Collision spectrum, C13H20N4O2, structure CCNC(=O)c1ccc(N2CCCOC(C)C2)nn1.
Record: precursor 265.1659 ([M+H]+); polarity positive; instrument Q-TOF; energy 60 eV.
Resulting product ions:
(77.039, 100),
(78.034, 33),
(79.029, 74),
(79.055, 31),
(80.050, 39),
(92.050, 24),
(93.057, 28),
(95.013, 37),
(106.065, 26),
(108.055, 18),
(120.056, 49),
(134.071, 30)
CCS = 165.0
